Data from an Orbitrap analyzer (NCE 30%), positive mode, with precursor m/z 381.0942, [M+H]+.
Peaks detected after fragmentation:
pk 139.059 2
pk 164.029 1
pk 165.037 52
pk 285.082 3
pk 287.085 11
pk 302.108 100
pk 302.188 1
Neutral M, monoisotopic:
380.0864
Formula:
C17H20N2O4S2
Assigned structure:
COc1ccc(NC(=O)c2csc3c2CCCC3)cc1NS(C)(=O)=O
